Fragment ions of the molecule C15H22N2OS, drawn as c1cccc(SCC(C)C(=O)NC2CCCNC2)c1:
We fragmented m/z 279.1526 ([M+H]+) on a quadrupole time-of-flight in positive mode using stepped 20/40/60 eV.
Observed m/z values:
{"peak_mz": [279.1532,84.0815,151.0580,123.0268,109.0111,149.0423,262.1265,101.1079,134.0189,117.0704,73.0114], "relInt": [999,742,282,269,258,173,90,47,28,28,25], "ann": ["C15H23N2OS+","C5H10N+","C9H11S+","C7H7S+","C6H5S+","C9H9S+","C15H20NOS+","C5H13N2+","C8H6S+","","C3H5S+"]}
